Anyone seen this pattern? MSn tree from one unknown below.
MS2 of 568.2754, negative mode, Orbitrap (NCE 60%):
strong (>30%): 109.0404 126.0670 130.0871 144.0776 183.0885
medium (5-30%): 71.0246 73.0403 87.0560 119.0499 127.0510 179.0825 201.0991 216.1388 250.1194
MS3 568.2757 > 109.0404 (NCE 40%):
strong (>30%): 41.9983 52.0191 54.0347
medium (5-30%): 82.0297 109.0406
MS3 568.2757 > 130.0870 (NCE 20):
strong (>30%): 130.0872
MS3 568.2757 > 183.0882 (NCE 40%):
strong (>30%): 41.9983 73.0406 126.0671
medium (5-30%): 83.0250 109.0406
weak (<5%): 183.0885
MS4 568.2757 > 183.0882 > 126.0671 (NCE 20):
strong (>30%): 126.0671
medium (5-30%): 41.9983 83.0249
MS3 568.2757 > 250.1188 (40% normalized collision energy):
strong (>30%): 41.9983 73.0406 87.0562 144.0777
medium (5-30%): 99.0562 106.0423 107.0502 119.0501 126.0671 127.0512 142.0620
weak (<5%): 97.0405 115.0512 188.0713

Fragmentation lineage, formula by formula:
C29H38N5O7- -(C24H33N3O6)-> C5H5N2O-
C29H38N5O7- -(C23H26N4O5)-> C6H12NO2-
C29H38N5O7- -(C22H27NO5)-> C7H11N4O2- -(C2H3NO)-> C5H8N3O-
C29H38N5O7- -(C17H22N2O4)-> C12H16N3O3-
Fragmented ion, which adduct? [M-H]-. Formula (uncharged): C29H39N5O7. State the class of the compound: Amino acids, peptides, and analogues. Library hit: DADLE. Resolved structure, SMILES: c1cc(O)ccc1CC(N)C(=O)NC(C)C(=O)NCC(=O)NC(Cc1ccccc1)C(=O)NC(CC(C)C)C(=O)O.
